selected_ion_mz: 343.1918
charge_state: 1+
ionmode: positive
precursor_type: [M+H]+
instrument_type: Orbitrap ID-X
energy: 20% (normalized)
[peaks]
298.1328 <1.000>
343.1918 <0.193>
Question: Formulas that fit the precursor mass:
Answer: C14H23F5N4 (+0.7 ppm), C18H27FO5 (+0.8 ppm), C11H27FN6O3S (-1.2 ppm), C14H26N6O2S (+2.1 ppm); 21 CHNOPSFCl formulas within 5 ppm
Question: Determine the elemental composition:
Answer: C14H26N6O2S
Question: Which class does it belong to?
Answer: Organic nitrogen compounds > Organonitrogen compounds > Amines
Question: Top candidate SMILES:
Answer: Cc1cc(N2CCCCC2)nc(NCCNS(=O)(=O)N(C)C)n1
